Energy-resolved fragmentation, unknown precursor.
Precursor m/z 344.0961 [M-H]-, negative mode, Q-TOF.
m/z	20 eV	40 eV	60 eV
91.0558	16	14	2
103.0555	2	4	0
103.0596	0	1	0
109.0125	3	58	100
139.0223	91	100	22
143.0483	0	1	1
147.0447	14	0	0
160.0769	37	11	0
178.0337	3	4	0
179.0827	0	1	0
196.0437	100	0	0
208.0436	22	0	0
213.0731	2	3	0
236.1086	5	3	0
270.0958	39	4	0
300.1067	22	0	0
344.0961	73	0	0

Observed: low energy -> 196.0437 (C9H10NO2S-) base peak; high energy -> 109.0125 (C6H5S-) base peak.
fragments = 300.1067 C17H18NO2S-, 270.0958 C16H16NOS-, 208.0436 C10H10NO2S-, 196.0437 C9H10NO2S-, 160.0769 C10H10NO-, 147.0447 C9H7O2-, 139.0223 C7H7OS-, 109.0125 C6H5S-
formula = C18H19NO4S
smiles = CN(C(=O)c1cc2c(s1)CCOC2)C(Cc1ccccc1)C(=O)O
